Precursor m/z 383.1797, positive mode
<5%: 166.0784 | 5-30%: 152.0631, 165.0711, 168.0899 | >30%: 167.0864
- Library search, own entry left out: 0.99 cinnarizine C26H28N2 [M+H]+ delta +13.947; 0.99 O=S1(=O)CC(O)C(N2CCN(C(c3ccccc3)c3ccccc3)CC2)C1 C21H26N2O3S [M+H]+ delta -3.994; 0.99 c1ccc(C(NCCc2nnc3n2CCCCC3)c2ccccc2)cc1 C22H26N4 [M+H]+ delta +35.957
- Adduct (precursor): [M+H]+
- Possible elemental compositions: C14H28ClFN6OS (+1.7 ppm), C22H26N2O2S (+2.4 ppm), C11H26ClF3N6O3 (+4.5 ppm), C13H23N10O2P (-4.9 ppm); 90 CHNOPSFCl formulas within 10 ppm
- What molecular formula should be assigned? C22H26N2O2S
- Peak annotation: 167.0864 C13H11+; 166.0784 C13H10+; 165.0711 C13H9+
- Substructures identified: amide; thioether; benzene ring; pyrrolidine
- Structure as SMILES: O=C(CSC(c1ccccc1)c1ccccc1)NCCC(=O)N1CCCC1
- Instrument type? Bruker timsTOF Pro 2
- Energy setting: 40 eV
- CCS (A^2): 194.5
